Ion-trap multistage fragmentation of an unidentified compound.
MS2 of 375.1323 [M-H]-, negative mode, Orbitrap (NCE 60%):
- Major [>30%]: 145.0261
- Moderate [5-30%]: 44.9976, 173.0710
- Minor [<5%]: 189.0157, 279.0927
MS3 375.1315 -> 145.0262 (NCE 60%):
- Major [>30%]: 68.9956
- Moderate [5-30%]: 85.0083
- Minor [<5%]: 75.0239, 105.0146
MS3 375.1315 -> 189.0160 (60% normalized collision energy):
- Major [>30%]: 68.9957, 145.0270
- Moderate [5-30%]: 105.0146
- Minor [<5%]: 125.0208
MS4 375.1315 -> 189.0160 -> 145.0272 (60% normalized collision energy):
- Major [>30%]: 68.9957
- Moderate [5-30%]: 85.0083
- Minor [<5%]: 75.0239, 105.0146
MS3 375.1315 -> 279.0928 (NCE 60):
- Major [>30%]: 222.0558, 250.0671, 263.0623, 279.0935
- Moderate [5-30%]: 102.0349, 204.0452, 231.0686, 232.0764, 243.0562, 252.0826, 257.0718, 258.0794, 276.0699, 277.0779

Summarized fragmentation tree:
C20H18F3N2O2- -(C13H14N2O2)-> C7H4F3-
Question: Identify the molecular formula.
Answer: C20H19F3N2O2
Question: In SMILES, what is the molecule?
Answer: CCC(=O)N1CCCc2ccc(NC(=O)c3ccccc3C(F)(F)F)cc21
